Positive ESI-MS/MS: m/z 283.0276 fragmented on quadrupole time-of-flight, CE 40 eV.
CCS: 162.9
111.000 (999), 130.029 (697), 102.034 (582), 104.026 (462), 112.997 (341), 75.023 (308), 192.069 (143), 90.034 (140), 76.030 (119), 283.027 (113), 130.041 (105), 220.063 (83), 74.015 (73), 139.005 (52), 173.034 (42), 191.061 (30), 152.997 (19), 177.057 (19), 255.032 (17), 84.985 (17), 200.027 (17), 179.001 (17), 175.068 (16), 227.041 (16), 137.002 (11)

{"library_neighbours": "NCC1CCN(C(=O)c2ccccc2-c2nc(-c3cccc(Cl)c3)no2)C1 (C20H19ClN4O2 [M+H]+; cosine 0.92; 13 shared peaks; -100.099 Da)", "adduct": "[M+H-NH3]+", "candidate_formulas": "C12H11ClFN3O3 (-1.4 ppm), C15H10ClN3O2 (+2.4 ppm), C11H8F3N5S (+5.4 ppm), C12H10FNO7 (+9.2 ppm), C10H12F3NO4S (+9.9 ppm); 55 CHNOPSFCl formulas within 10 ppm", "formula": "C15H10ClN3O2", "fragments": "130.029 C8H4NO+, 111.000 C6H4Cl+, 102.034 C7H4N+", "rdbe": "12", "groups": "amide; benzene ring; aryl chloride", "smiles": "NC(=O)c1ccccc1-c1nc(-c2cccc(Cl)c2)no1"}
